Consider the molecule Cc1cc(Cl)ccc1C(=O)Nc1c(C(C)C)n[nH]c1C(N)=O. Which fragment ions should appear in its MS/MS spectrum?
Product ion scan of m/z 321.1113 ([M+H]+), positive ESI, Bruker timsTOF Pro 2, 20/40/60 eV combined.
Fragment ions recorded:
│ m/z │ Abund │ assignment │
│ 153.0110 │ 100 │ C8H6ClO+ │
│ 125.0160 │ 57 │ C7H6Cl+ │
│ 304.0861 │ 56 │ C15H15ClN3O2+ │
│ 178.0619 │ 32 │ C8H8N3O2+ │
│ 303.1016 │ 15 │ C15H16ClN4O+ │
│ 89.0395 │ 9 │ C7H5+ │
│ 99.0002 │ 5 │  │
Ion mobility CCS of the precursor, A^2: 175.3
